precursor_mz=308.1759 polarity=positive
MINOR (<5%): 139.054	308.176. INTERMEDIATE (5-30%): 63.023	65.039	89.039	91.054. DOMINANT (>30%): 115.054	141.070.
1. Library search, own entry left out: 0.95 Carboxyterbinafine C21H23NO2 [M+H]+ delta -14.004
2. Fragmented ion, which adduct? [M+H]+
3. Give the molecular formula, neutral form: C19H21N3O
4. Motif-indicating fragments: 91.054 = benzyl/tropylium
5. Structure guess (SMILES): CC(C)c1cc(C(=O)N(C)Cc2cccc3ccccc23)n[nH]1
6. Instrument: Orbitrap ID-X, MSn scans merged into one pseudo-MS2
7. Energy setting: stepped or merged NCE 15/20/40/60
